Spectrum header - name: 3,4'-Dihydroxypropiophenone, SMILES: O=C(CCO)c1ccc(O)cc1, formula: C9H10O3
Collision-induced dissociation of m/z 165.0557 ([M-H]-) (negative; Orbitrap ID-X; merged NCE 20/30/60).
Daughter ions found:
peaks = [(92.0263, 17, "C6H4O-"), (93.0341, 33, "C6H5O-"), (95.0133, 3), (108.0212, 9), (120.0211, 6, "C7H4O2-"), (135.0444, 100, "C8H7O2-"), (165.0548, 19, "C9H9O3-")]
